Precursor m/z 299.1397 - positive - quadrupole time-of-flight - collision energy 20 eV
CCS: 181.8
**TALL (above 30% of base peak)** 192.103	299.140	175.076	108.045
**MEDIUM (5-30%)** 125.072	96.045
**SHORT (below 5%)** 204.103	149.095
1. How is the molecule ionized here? [M+H]+
2. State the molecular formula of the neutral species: C17H18N2O3
3. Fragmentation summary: 192.103 C11H14NO2+; 175.076 C11H11O2+; 125.072 C6H9N2O+; 108.045 C6H6NO+; 96.045 C5H6NO+
4. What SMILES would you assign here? O=C(NCc1ccc(O)nc1)c1ccc2c(c1O)CCCC2
